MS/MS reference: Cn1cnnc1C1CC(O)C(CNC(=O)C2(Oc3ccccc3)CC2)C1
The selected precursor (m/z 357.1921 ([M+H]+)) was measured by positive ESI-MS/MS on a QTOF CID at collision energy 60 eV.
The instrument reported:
* 77.0397	56 C6H5+
* 79.0554	59 C6H7+
* 103.0551	37 C8H7+
* 105.0709	100 C8H9+
* 133.0654	36 C9H9O+
* 146.0724	58 C8H8N3+
* 147.0796	65
* 162.1031	84 C9H12N3+
Ion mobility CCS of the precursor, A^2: 188.8
